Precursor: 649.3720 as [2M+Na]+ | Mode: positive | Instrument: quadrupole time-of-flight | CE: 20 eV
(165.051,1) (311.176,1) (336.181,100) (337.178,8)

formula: C17H23N5O
